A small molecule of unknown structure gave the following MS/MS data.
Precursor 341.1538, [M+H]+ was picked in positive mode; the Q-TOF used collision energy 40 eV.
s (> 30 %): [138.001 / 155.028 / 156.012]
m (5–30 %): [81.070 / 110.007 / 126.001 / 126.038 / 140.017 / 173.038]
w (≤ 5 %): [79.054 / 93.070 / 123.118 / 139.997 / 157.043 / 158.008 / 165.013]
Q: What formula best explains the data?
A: C16H24N2O4S
Q: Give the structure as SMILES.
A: c1(CNC(=O)C(O)C2CCCCCCC2)nc(C(=O)O)c(C)s1
